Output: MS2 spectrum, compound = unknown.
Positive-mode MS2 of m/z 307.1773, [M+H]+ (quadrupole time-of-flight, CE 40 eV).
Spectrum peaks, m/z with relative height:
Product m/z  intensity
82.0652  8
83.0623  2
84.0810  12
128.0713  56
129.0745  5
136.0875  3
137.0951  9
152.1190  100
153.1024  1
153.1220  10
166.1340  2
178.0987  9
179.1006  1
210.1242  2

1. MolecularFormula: C15H22N4O3
2. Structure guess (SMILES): C1CC(C(=O)Nc2cc(C)nc(C(C)C)n2)N(C(=O)OC)C1
